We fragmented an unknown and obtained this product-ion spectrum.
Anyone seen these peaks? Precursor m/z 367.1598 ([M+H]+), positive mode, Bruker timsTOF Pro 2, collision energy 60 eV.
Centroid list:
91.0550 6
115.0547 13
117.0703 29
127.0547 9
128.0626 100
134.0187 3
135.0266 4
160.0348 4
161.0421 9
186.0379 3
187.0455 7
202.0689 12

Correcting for [M+H]+, the parent compound comes out at 367.1598 - 1.0073 = 366.1525 Da.
Of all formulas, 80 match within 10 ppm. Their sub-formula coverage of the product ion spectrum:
C17H23FN4O2S -0.1 ppm, 100%
C18H27N2O2PS -1.5 ppm, 100%
C20H22N4OS +3.0 ppm, 100%
C12H18N10O4 +3.5 ppm, 100%
Coverage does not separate C20H22N4OS from C12H18N10O4; the formula is C20H22N4OS (+3.0 ppm, RDBE 12).
Formulas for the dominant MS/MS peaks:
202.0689 C12H12NS+, loss of C8H11N3O
187.0455 C11H9NS+, loss of C9H14N3O
186.0379 C11H8NS+, loss of C9H15N3O
91.0550 C7H7+, loss of C13H16N4OS; benzyl/tropylium
Formula C20H22N4OS - structure C#CCCC1(CCC(=O)NC(C)c2ccc(-c3csc(C)n3)cc2)N=N1.
